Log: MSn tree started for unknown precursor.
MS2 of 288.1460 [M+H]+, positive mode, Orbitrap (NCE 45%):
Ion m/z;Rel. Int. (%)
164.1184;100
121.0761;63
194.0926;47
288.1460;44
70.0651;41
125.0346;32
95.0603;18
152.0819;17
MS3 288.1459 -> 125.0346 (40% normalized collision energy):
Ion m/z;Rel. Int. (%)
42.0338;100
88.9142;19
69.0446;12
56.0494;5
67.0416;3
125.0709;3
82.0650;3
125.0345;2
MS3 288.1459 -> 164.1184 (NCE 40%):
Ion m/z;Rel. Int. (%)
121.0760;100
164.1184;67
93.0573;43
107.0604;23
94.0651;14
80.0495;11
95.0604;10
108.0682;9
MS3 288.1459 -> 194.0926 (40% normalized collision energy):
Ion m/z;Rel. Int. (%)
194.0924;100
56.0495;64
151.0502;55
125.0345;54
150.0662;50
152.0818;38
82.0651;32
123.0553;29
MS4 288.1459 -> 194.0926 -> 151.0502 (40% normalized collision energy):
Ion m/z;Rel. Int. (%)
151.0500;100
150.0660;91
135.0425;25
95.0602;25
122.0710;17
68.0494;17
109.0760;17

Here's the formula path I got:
C14H18N5O2+ -(C9H13N3)-> C5H5N2O2+
C14H18N5O2+ -(C5H4N2O2)-> C9H14N3+
C14H18N5O2+ -(C5H6N2)-> C9H12N3O2+ -(C2H5N)-> C7H7N2O2+
Q: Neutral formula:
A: C14H17N5O2
Q: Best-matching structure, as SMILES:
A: Cn1c(C(=O)N2CCN(c3ccncc3)CC2)c[nH]c1=O
